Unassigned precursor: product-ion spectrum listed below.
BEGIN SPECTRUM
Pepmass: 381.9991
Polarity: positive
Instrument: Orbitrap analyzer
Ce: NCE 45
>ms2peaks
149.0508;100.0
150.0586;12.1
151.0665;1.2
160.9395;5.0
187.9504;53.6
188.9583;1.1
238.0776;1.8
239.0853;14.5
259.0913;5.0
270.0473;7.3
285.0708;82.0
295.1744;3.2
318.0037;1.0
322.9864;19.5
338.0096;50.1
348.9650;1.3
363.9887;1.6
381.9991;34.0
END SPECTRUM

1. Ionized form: [M+H]+
2. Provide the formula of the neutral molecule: C15H10BrF2N3O2
3. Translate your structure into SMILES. Cn1cnc2c(F)c(Nc3ccc(Br)cc3F)c(C(=O)O)cc21
